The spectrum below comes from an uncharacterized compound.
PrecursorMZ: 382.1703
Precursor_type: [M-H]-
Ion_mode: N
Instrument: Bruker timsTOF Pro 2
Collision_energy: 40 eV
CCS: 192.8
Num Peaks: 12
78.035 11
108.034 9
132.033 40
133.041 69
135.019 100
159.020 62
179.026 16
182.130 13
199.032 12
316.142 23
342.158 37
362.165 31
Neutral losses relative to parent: FH (hydrogen fluoride) to 362.165. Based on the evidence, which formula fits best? C17H23F2N5O3. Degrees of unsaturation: 8. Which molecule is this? N-[2-(2,2-difluoroethoxy)pyridin-3-yl]-4-(2-oxo-1,3-diazinan-1-yl)piperidine-1-carboxamide. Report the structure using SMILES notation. O=C(Nc1cccnc1OCC(F)F)N1CCC(N2CCCNC2=O)CC1.
